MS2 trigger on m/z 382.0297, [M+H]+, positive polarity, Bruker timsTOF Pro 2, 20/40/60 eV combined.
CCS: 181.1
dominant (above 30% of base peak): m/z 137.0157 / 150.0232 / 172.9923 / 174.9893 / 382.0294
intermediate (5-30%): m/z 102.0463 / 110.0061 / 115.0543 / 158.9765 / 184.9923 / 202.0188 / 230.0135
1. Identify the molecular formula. C15H13Cl2N5OS
2. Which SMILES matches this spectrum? O=C(Cn1nnc(-c2cccs2)n1)NCCc1ccc(Cl)cc1Cl
